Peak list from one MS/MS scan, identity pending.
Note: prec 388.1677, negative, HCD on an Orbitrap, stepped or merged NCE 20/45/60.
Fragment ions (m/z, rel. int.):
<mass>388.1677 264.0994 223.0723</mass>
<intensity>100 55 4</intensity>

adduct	[M-H]-
formula	C21H20FN7
name	ilginatinib
smiles	CC(Nc1cc(-c2cnn(C)c2)cc(Nc2cnccn2)n1)c1ccc(F)cc1
